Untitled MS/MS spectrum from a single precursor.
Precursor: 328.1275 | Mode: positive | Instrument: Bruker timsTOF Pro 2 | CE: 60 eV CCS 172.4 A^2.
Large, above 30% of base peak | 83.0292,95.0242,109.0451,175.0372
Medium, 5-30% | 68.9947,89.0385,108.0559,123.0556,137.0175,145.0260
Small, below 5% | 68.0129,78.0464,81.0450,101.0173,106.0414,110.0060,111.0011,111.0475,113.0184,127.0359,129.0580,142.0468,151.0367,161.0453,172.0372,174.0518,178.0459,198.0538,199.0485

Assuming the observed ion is [M+H]+, M is 328.1275 - 1.0073 = 327.1202 Da.
Elemental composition C15H16F3N3O2 (+2.3 ppm, RDBE 8), picked from 52 formulas within 10 ppm.
Working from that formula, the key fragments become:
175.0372 C8H6F3O+, loss of C7H11N3O
145.0260 C7H4F3+, loss of C8H13N3O2
123.0556 C6H7N2O+, loss of C9H10F3NO
108.0559 C5H6N3+, loss of C10H11F3O2
95.0242 C4H3N2O+, loss of C11H14F3NO
89.0385 C7H5+, loss of C8H12F3N3O2
68.9947 CF3+, loss of C14H17N3O2
The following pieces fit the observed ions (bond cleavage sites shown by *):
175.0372 *Cc1cccc(OC(F)(F)F)c1
123.0556 *C(=O)c1cnn(CC)c1
95.0242 *C(=O)c1cnn(*)c1
89.0385 *Cc1cccc(*)c1
Conclusion: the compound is CCn1cc(C(=O)N(C)Cc2cccc(OC(F)(F)F)c2)cn1, formula C15H16F3N3O2.
